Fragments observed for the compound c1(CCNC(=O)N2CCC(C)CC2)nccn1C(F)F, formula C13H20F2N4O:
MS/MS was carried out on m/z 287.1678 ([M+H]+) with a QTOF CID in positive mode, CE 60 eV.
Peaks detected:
81.0449:12 95.0608:100 100.1125:9 125.0516:3 132.0500:20 138.0665:6 145.0577:15 188.0628:4
